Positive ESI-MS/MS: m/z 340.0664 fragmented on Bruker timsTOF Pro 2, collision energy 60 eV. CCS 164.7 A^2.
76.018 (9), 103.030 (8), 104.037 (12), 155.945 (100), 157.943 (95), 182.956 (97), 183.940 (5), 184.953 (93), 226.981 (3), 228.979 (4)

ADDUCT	[M+H]+
FORMULA	C14H18BrN3O2
SMILES	CC(C)CC1C(=O)NCCN1C(=O)c1ncccc1Br
